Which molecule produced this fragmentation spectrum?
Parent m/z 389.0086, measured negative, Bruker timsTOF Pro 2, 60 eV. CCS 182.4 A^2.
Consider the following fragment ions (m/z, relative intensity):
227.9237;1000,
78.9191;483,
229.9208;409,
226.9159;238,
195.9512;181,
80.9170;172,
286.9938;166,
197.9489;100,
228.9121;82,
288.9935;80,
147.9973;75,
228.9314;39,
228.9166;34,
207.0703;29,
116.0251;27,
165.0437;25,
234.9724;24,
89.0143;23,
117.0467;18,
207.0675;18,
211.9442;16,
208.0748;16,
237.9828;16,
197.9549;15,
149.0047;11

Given [M-H]-, one obtains M = 389.0086 + 1.0073 = 390.0159 Da.
The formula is C16H15BrN4OS (+2.3 ppm, RDBE 11).
Sub-formulas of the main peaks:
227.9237 C6H3BrN3S-, loss of C10H11NO
195.9512 C6H3BrN3-, loss of C10H11NOS
147.9973 C6H2N3S-, loss of C10H12BrNO
78.9191 Br-, loss of C16H14N4OS; bromide
Product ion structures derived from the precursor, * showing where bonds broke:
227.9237 *Sc1nc2cc(Br)cnc2[nH]1
195.9512 *c1nc2cc(Br)cnc2[nH]1
147.9973 *Sc1nc2cc(*)cnc2[nH]1
Structure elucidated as CCC(Sc1nc2cc(Br)cnc2[nH]1)C(=O)Nc1ccccc1; its formula is C16H15BrN4OS.
